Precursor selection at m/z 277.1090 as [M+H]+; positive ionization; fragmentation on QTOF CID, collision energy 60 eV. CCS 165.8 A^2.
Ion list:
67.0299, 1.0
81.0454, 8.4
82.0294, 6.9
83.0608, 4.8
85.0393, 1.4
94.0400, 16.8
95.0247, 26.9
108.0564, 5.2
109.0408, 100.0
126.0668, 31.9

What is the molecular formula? C13H13FN4O2. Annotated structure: COc1nccc(NC(=O)NCc2cccc(F)c2)n1.
